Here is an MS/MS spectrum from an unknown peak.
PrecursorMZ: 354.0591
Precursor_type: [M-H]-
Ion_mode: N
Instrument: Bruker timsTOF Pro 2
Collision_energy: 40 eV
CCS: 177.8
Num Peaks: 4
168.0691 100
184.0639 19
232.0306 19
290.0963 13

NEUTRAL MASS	355.0660
PRECURSOR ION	C14H16N3O4S2-
FORMULA	C14H17N3O4S2
RDBE	8
SMILES	CCN(C)S(=O)(=O)c1ccc(S(=O)(=O)Nc2ccccn2)cc1
